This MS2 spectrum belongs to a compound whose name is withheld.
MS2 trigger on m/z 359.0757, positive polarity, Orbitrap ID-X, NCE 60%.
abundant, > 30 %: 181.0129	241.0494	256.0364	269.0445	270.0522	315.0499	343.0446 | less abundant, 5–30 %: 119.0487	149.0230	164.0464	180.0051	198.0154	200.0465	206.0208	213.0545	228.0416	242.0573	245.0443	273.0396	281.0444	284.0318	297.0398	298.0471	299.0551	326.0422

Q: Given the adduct [M+H]+, what is the neutral mass? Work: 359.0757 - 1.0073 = 358.0684 Da.
73 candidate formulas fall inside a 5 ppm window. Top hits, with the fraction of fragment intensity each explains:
C18H14O8 -1.2 ppm, 100%
C12H15N4O7P +1.6 ppm, 100%
C10H17F2N4O4PS +2.2 ppm, 100%
Tie-break: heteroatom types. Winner C18H14O8 (-1.2 ppm, RDBE 12); runner-up C12H15N4O7P needs more element kinds.
MS2 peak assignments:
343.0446 C17H11O8+, loss of CH4
315.0499 C16H11O7+, loss of C2H4O
298.0471 C16H10O6+, loss of C2H5O2
284.0318 C15H8O6+, loss of C3H7O2
270.0522 C15H10O5+, loss of C3H5O3
269.0445 C15H9O5+, loss of C3H6O3
164.0464 C9H8O3+, loss of C9H7O5
npclassifier: Shikimates and Phenylpropanoids > Isoflavonoids > Isoflavones
Answer: Dichotomitin; C18H14O8; COc1cc(-c2coc3cc4c(c(O)c3c2=O)OCO4)cc(O)c1OC
